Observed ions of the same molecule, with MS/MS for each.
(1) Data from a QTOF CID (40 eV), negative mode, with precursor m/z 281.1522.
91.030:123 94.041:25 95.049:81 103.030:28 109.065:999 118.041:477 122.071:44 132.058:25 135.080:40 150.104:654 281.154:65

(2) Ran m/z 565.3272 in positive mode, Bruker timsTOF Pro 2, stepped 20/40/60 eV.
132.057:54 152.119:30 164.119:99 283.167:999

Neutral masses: 282.1595 from 281.1522 as [M-H]-, 282.1600 from 565.3272 as [2M+H]+.
Assigned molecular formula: C15H18N6. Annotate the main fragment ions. from the [2M+H]+ precursor, 283.167 C15H19N6+, 164.119 C9H14N3+, 152.119 C8H14N3+, 132.057 C7H6N3+. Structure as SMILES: CCc1nnc2n1CC(CNc1ccc(C#N)cn1)CC2. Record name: 6-[({3-ethyl-5H,6H,7H,8H-[1,2,4]triazolo[4,3-a]pyridin-6-yl}methyl)amino]pyridine-3-carbonitrile.
